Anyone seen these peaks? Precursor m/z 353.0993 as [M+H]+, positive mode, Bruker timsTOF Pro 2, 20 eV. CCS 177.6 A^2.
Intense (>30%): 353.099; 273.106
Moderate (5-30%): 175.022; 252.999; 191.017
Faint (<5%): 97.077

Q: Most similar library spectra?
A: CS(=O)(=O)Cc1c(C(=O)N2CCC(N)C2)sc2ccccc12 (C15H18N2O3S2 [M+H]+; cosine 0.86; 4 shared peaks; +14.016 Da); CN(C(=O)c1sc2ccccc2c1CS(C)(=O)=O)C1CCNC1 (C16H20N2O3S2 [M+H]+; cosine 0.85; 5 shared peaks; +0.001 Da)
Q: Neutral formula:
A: C16H20N2O3S2
Q: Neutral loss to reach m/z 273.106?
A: CH4O2S
Q: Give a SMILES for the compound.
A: CC1CNCCN1C(=O)c1sc2ccccc2c1CS(C)(=O)=O
